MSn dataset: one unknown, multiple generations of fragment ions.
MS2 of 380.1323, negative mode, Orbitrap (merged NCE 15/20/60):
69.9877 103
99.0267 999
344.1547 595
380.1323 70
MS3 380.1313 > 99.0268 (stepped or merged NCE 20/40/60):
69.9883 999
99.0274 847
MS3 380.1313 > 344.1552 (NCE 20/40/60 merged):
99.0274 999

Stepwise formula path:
C17H23ClN5OS- -(ClH)-> C17H22N5OS-
adduct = [M+Cl]-
formula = C17H23N5OS
smiles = c1(CCC)nnsc1C(=O)NCC1CCN(c2ccncc2)CC1
